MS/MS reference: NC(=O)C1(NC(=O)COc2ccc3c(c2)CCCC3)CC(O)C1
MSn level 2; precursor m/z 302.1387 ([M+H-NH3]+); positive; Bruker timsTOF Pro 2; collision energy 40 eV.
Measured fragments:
peak 131.0867 / 100.0 C10H11+
peak 91.0553 / 52.4 C7H7+
peak 161.0973 / 45.4 C11H13O+
peak 133.1017 / 17.4 C10H13+
peak 116.0627 / 16.0 C9H8+
peak 129.0705 / 13.9 C10H9+
peak 98.0615 / 12.0 C5H8NO+
